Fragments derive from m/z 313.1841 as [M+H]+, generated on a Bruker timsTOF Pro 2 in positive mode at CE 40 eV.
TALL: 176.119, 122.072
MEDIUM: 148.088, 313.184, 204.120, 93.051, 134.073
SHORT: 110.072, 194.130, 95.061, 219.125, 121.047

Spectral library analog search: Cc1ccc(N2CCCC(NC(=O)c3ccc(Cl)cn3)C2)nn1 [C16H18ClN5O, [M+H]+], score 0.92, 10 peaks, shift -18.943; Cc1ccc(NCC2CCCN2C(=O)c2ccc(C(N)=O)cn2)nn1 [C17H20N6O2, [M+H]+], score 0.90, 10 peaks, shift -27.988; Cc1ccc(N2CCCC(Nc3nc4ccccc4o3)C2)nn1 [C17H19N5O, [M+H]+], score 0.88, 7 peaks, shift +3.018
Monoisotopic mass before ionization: 312.1762
Candidate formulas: C12H23F3N4O2 (-1.6 ppm), C15H22F2N4O (+2.1 ppm), C9H24N6O6 (+3.5 ppm), C18H21FN4 (+5.8 ppm), C9H25ClN8O2 (-6.7 ppm); 23 CHNOPSFCl formulas within 10 ppm
Give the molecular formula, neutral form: C15H22F2N4O
Major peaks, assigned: 204.120 C10H16F2NO+, 93.051 C4H7F2+
Functional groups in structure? amide; piperidine
What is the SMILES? FC(F)C(C)(C)C(=O)NC1CCCN(c2ccc(C)nn2)C1
Annotated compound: 3,3-difluoro-2,2-dimethyl-N-[1-(6-methylpyridazin-3-yl)piperidin-3-yl]propanamide
